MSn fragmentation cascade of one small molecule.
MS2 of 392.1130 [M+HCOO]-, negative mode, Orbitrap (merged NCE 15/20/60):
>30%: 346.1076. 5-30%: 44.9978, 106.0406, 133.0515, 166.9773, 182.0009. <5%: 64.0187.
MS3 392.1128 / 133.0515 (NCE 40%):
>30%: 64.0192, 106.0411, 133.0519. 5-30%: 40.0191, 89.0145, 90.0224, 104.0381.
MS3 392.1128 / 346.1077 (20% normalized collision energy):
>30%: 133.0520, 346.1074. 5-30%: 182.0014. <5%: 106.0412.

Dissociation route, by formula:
C17H19ClN5O4-, minus C11H14ClNO4 gives C6H5N4-
C17H19ClN5O4-, minus CH2O2 gives C16H17ClN5O2-
formula: C16H18ClN5O2
smiles: CCOc1c(Cl)cc(CNc2ccc3nc(C)nn3n2)cc1OC
